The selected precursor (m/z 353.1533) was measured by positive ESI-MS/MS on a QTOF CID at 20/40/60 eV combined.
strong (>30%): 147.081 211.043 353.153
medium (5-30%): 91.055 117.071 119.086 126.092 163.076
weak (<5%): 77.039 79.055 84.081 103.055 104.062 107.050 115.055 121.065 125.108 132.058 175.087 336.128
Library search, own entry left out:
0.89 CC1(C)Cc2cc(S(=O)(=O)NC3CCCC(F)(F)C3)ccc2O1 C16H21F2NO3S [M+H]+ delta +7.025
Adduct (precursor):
[M+H]+
Candidate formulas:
C15H18F2N6O2 (+0.3 ppm), C10H24N8O2S2 (-1.0 ppm), C17H24N2O4S (+1.0 ppm), C19H25ClO4 (+5.4 ppm), C23H19F3 (+6.1 ppm); 69 CHNOPSFCl formulas within 10 ppm
Identify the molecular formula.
C17H24N2O4S
Major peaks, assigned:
211.043 C10H11O3S+; 147.081 C10H11O+; 126.092 C7H12NO+
Interpret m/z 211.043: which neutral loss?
C7H14N2O
Notes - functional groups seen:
lactam; sulfonamide; benzene ring
SMILES:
CC1(C)Cc2cc(S(=O)(=O)NC3CCC(=O)NC3(C)C)ccc2O1
